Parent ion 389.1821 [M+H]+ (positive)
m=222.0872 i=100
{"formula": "C19H24N4O5", "precursor_ion": "C19H25N4O5+", "groups": "amide, methoxy, urea, benzene ring, pyridine", "smiles": "CCNC(=O)Nc1ccc(OCC(=O)NCc2cc(OC)cc(OC)c2)nc1", "name": "N-[(3,5-DIMETHOXYPHENYL)METHYL]-2-({5-[(ETHYLCARBAMOYL)AMINO]PYRIDIN-2-YL}OXY)ACETAMIDE", "instrument": "Orbitrap ID-X", "collision_energy": "NCE 15"}
